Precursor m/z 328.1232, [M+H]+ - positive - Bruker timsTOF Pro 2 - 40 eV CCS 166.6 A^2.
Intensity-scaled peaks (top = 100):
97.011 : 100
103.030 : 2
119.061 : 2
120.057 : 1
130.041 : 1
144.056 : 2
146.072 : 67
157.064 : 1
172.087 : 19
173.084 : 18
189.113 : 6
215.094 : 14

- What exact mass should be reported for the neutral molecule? 327.1154
- formula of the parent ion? C16H18N5OS+
- Fragmentation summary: 215.094 C11H11N4O+; 173.084 C9H9N4+; 172.087 C10H10N3+; 146.072 C8H8N3+; 97.011 C5H5S+
- m/z 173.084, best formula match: C9H9N4+
- For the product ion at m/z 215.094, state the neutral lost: C5H7NS
- Which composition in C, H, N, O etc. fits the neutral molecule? C16H17N5OS
- Unsaturation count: 11
- Functional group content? aniline nitrogen; nitrile; urea; pyridine; piperazine; thiophene
- Record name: 4-(4-cyanopyridin-2-yl)-N-[(thiophen-2-yl)methyl]piperazine-1-carboxamide
- What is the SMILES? N#Cc1ccnc(N2CCN(C(=O)NCc3cccs3)CC2)c1
